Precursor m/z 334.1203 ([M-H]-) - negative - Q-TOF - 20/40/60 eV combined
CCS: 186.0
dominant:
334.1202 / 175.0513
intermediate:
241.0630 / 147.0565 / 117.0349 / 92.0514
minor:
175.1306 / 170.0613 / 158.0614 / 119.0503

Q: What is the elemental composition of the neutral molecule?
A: C19H17N3O3
Q: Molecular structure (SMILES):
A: Cc1nc(-c2ccccc2)oc1C(=O)NCC(=O)Nc1ccccc1
